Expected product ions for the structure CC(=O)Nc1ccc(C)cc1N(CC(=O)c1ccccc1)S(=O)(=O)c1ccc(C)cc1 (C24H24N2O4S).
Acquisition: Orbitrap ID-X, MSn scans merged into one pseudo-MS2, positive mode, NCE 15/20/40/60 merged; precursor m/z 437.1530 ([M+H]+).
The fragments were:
peaks <- data.frame(productMz = c(221.1073, 211.1229, 177.1022, 161.0708, 159.0915, 135.0915, 108.0806, 93.0572),
  intensity = c(79.6, 90.6, 74.7, 70.6, 84.4, 87.2, 100.0, 85.1))
